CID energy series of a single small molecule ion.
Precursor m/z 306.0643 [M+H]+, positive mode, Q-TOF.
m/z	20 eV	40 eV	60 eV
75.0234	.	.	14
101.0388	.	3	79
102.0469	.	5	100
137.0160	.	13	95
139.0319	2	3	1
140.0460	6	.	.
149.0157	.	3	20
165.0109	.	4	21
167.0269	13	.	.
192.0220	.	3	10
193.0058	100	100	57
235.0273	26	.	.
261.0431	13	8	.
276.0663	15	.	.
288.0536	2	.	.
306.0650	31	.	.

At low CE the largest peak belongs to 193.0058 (C10H6ClO2+); by high CE, 102.0469 (C8H6+) is largest.
fragments: 193.0058 C10H6ClO2+; 192.0220 C10H7ClNO+; 167.0269 C9H8ClO+; 165.0109 C9H6ClO+; 149.0157 C9H6Cl+; 137.0160 C8H6Cl+; 102.0469 C8H6+; 101.0388 C8H5+
formula: C14H12ClN3O3
smiles: c1cc2oc(C(=O)Nc3nonc3CC)c(C)c2cc1Cl
name: 5-chloro-N-(4-ethyl-1,2,5-oxadiazol-3-yl)-3-methyl-1-benzofuran-2-carboxamide
